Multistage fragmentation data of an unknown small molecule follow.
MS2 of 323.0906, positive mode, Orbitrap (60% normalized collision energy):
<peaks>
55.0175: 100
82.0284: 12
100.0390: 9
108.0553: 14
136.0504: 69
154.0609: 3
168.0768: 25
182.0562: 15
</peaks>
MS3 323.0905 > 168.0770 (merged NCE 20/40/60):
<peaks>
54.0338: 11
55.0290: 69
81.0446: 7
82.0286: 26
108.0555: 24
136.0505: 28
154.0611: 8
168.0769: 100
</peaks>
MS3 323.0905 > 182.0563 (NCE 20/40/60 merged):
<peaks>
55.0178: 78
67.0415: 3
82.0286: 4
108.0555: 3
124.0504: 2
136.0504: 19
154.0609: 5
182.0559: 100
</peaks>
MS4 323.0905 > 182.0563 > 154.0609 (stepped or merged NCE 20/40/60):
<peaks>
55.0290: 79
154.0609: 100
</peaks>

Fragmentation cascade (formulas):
C14H16ClN4O3+ -(C7H6ClNO)-> C7H10N3O2+
C14H16ClN4O3+ -(C7H8ClN)-> C7H8N3O3+ -(CO)-> C6H8N3O2+
1. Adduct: [M+H]+
2. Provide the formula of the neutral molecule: C14H15ClN4O3
3. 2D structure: COCc1cc(=O)n(CC(=O)Nc2ccc(Cl)cc2)c(N)n1
4. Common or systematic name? 2-[2-AMINO-4-(METHOXYMETHYL)-6-OXO-1,6-DIHYDROPYRIMIDIN-1-YL]-N-(4-CHLOROPHENYL)ACETAMIDE
